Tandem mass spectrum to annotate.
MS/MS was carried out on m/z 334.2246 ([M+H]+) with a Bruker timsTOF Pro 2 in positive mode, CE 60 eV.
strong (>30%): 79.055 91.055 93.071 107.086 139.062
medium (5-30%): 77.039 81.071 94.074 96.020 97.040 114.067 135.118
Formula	C17H27N5O2
Smiles	C1(CCCC(=O)N(C)Cc2nnc3n2CCNC3=O)CCCCC1
